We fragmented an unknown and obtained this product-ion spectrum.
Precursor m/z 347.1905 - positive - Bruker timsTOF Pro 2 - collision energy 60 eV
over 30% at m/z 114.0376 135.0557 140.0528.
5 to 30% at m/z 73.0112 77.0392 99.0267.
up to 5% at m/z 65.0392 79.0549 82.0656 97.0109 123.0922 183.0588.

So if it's [M+H]+, the molecule itself is 347.1905 - 1.0073 = 346.1832 Da.
Of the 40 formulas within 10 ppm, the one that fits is C18H26N4OS (+1.4 ppm, RDBE 8).
Top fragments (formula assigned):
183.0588 C8H11N2OS+, loss of C10H16N2
140.0528 C7H10NS+, loss of C11H17N3O
135.0557 C7H7N2O+, loss of C11H20N2S
114.0376 C5H8NS+, loss of C13H19N3O
Suggested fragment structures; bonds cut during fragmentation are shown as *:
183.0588 *C(=O)NC(C)c1sc(C)nc1C
140.0528 *C(C)c1sc(C)nc1C
135.0557 *C(=O)c1cc(C2CC2)nn1*
114.0376 *c1sc(C)nc1C
Everything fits 1-tert-butyl-3-cyclopropyl-N-[1-(2,4-dimethyl-1,3-thiazol-5-yl)ethyl]-1H-pyrazole-5-carboxamide, C18H26N4OS, SMILES O=C(NC(C)c1sc(C)nc1C)c1cc(C2CC2)nn1C(C)(C)C.
